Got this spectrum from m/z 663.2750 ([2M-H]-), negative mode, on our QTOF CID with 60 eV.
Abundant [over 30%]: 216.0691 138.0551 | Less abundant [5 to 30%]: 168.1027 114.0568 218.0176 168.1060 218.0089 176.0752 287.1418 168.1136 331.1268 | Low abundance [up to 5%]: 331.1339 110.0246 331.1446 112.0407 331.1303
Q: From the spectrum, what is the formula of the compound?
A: C14H24N2O5S
Q: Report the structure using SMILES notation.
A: CC1CCC(NS(=O)(=O)CC(=O)N2CCCC2C(=O)O)CC1
